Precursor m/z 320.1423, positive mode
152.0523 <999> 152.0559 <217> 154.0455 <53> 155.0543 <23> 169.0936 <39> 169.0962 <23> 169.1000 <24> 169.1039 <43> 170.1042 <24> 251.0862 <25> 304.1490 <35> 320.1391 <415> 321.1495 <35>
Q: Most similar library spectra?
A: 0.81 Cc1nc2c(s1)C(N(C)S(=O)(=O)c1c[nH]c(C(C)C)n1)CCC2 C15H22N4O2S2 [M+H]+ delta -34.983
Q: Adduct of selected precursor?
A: [M+H]+
Q: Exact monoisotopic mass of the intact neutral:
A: 319.1354
Q: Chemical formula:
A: C16H21N3O2S
Q: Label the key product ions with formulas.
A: 152.0559 C7H8N2O2+, 152.0523 C8H10NS+
Q: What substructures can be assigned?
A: amide; lactam; thiazole
Q: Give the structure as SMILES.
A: CC(NC(=O)C1CC(=O)N(C2CC2)C1)c1csc(C2CC2)n1
Q: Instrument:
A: Bruker timsTOF Pro 2
Q: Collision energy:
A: 20 eV
Q: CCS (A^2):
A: 174.8
